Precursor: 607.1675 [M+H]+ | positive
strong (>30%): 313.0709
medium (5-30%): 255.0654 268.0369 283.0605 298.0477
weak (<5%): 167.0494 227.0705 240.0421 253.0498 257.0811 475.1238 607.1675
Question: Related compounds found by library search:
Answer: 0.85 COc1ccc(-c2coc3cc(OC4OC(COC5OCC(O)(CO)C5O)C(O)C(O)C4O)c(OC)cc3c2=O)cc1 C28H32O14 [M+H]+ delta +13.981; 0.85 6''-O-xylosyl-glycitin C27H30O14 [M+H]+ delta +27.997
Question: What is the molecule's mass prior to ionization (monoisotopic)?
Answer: 606.1585
Question: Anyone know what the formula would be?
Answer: C28H30O15
Question: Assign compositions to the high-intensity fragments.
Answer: 313.0709 C17H13O6+; 283.0605 C16H11O5+; 255.0654 C15H11O4+
Question: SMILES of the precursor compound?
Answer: COc1cc2c(=O)c(-c3ccc4c(c3)OCO4)coc2cc1OC1OC(COC2OCC(O)(CO)C2O)C(O)C(O)C1O
Question: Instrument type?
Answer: Orbitrap ID-X
Question: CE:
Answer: merged NCE 15/20/60
